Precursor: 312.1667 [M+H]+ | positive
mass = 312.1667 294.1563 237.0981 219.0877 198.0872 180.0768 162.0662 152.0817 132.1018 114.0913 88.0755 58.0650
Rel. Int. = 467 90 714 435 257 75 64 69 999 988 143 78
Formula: C13H21N5O4
Fragments: 237.0981 C10H13N4O3+, 219.0877 C10H11N4O2+, 132.1018 C6H14NO2+, 114.0913 C6H12NO+, 88.0755 C4H10NO+
Class: Purines and purine derivatives
Smiles: CN(CCO)CC(O)Cn1cnc2c1c(=O)n(C)c(=O)n2C
Name: Xanthinol
Instrument: Orbitrap ID-X
Collision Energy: NCE 30%
